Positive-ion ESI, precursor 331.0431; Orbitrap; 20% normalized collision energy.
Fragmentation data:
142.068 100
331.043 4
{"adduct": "[M+H]+", "formula": "C14H16Cl2N2OS", "fragments": "142.068 C7H12NS+", "rdbe": "7", "smiles": "Clc1cc(Cl)ccc1C(=O)NC(=S)N1CCCCCC1"}
